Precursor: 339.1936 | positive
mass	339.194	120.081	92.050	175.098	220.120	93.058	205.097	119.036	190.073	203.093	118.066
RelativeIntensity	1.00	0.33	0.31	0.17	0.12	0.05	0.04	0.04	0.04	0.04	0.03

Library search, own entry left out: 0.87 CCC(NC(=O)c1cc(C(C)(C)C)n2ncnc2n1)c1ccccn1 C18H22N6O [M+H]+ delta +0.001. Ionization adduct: [M+H]+. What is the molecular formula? C18H22N6O. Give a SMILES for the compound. CC(Cc1cccnc1)NC(=O)c1cc(C(C)(C)C)n2ncnc2n1. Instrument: Bruker timsTOF Pro 2. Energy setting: 20/40/60 eV combined. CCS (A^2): 184.2.
